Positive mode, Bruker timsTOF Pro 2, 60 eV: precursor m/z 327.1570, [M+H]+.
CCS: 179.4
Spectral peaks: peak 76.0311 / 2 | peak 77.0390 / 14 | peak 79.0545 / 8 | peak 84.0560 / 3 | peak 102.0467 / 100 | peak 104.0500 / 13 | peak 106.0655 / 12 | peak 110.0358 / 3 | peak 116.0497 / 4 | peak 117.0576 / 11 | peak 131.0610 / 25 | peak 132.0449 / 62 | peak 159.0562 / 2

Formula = C16H18N6O2
Smiles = CCCc1nc(C(NC(=O)Nc2cn[nH]c2)c2ccccc2)no1
